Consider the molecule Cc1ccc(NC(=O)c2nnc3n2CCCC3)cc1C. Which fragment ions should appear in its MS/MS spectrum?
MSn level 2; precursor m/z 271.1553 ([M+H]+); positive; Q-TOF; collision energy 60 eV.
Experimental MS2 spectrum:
strong (>30%): 82.040 83.048 96.056 124.088
medium (5-30%): 77.039 105.070 109.064 120.081
